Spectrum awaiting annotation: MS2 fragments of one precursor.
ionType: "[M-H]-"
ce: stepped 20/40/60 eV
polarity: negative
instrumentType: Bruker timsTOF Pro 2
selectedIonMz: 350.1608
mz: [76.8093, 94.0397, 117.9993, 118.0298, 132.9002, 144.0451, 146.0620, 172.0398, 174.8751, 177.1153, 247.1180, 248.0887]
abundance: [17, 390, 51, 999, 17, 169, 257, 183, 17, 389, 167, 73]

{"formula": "C19H21N5O2", "groups": "amide; aniline nitrogen; nitrile; benzene ring; piperidine", "smiles": "CC(Oc1ccccc1C#N)C(=O)N1CCC(Nc2cccnn2)CC1"}
